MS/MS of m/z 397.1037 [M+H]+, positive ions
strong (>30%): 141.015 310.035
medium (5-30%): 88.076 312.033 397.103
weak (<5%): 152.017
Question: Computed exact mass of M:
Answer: 396.0955
Question: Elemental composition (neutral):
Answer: C18H18F2N2O4S
Question: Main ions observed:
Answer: 310.035 C14H10F2NO3S+, 141.015 C7H3F2O+, 88.076 C4H10NO+
Question: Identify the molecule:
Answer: 3,5-difluoro-N-{[2-(morpholine-4-sulfonyl)phenyl]methyl}benzamide
Question: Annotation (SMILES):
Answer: O=C(NCc1ccccc1S(=O)(=O)N1CCOCC1)c1cc(F)cc(F)c1
Question: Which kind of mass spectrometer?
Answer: Bruker timsTOF Pro 2
Question: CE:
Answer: 20 eV
Question: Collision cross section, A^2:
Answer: 184.7
